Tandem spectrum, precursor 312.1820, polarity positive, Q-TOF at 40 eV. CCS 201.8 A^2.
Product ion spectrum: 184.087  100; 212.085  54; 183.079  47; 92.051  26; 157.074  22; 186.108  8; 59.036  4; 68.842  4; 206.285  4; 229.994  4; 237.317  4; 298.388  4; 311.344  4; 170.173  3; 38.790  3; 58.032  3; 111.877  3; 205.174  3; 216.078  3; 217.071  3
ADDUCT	[M+H]+
NEUTRAL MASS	311.1746
PRECURSOR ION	C17H22N5O+
FRAGMENTS	157.074 C10H9N2+
FORMULA	C17H21N5O
RDBE	10
GROUPS	amide, secondary amine, aniline nitrogen, benzene ring, piperazine
SMILES	Cc1ccc(Nc2cccc(C(=O)N3CCNCC3C)c2)nn1
